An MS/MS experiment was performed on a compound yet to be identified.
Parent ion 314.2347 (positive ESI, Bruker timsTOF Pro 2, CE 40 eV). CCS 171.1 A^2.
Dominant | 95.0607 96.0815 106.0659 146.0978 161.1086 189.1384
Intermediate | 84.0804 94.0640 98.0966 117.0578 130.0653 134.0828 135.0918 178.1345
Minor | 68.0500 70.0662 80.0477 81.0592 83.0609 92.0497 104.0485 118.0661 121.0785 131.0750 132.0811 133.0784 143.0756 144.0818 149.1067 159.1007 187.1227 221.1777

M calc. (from [M+H]+): 314.2347 - 1.0073 = 313.2274 Da
My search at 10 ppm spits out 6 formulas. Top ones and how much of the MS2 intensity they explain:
C15H28FN5O -1.2 ppm, 86%
C18H27N5 +2.5 ppm, 97%
C15H31N5S -8.3 ppm, 67%
Best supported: C18H27N5, mass error +2.5 ppm, RDBE 8.
Interpreting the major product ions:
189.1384 C12H17N2+, loss of C6H11N3
161.1086 C10H13N2+, loss of C8H15N3
106.0659 C7H8N+, loss of C11H20N4
96.0815 C6H10N+, loss of C12H18N4
95.0607 C5H7N2+, loss of C13H21N3
Candidate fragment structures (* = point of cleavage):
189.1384 *C1CCN(CCc2ccccn2)CC1
106.0659 *CCc1ccccn1
96.0815 *CN1CCC(*)CC1
95.0607 *Cc1nccn1C
Answer: N-methyl-N-[(1-methyl-1H-imidazol-2-yl)methyl]-1-[2-(pyridin-2-yl)ethyl]piperidin-4-amine; C18H27N5; CN(Cc1nccn1C)C1CCN(CCc2ccccn2)CC1
